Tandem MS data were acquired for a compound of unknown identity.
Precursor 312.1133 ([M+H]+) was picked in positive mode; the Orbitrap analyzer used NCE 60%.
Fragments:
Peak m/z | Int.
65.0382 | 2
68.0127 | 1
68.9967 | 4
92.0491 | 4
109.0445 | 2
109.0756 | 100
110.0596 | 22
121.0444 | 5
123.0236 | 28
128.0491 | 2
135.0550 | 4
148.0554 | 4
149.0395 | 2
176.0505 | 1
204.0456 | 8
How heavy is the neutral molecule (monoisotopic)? 311.1070. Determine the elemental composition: C17H14FN3O2. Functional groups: amide, benzene ring, pyridine, aryl fluoride. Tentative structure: Cc1cccnc1NC(=O)Cc1cc(-c2ccccc2F)on1.
